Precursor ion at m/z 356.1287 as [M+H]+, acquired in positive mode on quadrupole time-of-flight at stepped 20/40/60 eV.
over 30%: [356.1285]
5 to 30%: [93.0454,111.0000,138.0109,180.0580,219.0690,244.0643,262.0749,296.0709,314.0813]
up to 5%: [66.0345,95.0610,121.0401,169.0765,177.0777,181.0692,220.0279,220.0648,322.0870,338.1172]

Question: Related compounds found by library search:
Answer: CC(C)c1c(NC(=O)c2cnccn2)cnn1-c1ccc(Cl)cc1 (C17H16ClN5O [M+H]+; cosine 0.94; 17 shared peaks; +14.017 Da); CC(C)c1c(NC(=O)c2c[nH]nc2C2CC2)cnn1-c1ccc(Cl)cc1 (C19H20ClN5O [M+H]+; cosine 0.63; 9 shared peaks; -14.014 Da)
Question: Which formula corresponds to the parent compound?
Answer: C18H18ClN5O
Question: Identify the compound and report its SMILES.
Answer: Cc1cnc(C(=O)Nc2cnn(-c3ccccc3Cl)c2C(C)C)cn1
